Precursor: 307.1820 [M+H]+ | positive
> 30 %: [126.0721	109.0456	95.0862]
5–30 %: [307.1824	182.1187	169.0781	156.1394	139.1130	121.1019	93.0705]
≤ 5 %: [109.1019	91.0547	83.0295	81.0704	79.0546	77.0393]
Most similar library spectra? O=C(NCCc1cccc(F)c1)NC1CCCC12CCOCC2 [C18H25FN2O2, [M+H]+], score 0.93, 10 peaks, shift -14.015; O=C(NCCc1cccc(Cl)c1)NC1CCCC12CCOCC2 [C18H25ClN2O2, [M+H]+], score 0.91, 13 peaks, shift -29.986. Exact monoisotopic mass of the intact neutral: 306.1744. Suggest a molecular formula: C17H23FN2O2. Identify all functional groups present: urea, benzene ring, aryl fluoride. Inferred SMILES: C1COCCC12CCCC2NC(=O)NCc1ccccc1F. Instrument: Bruker timsTOF Pro 2. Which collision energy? stepped 20/40/60 eV. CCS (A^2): 167.0.
